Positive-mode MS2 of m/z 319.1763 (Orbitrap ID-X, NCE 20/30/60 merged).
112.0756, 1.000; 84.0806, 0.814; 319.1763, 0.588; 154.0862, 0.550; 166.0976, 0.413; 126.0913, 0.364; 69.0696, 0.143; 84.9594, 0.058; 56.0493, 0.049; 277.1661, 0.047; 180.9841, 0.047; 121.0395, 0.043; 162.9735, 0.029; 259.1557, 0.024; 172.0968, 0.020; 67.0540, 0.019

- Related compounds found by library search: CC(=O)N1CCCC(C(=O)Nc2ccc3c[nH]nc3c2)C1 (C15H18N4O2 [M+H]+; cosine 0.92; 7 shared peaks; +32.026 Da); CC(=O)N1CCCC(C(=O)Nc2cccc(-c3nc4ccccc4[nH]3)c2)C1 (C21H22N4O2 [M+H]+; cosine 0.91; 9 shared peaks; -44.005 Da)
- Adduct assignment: [M+H]+
- Exact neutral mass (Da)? 318.1692
- What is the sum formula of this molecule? C16H22N4O3
- Which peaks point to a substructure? 84.0806 = tetrahydropyridinium (piperidine type)
- Detected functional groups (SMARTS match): amide, pyridine, piperidine
- Report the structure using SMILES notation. CC(=O)N1CCCC(C(=O)Nc2cc(C(=O)N(C)C)ccn2)C1
